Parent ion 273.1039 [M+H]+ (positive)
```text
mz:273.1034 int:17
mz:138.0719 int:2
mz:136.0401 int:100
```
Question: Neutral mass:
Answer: 272.0961
Question: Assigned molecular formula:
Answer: C15H13FN2O2
Question: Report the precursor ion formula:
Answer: C15H14FN2O2+
Question: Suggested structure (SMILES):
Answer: Cc1cc(=O)c(C(=O)N2CCc3ccc(F)cc32)c[nH]1
Question: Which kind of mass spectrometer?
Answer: Bruker timsTOF Pro 2
Question: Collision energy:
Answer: 20 eV
Question: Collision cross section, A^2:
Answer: 159.7
